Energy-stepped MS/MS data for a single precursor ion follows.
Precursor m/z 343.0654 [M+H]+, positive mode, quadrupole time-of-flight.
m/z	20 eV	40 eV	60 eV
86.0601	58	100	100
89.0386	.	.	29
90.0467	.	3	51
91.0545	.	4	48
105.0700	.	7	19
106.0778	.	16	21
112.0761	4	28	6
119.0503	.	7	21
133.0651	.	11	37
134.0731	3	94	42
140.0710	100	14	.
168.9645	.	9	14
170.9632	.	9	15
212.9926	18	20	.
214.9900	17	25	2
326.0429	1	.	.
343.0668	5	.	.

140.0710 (C7H10NO2+) is most intense at low collision energy but is overtaken by 86.0601 (C4H8NO+) at high collision energy.
1. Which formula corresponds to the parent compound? C14H19BrN2O3
2. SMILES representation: Cc1ccc(OC(C)C(=O)NCCCC(N)=O)c(Br)c1
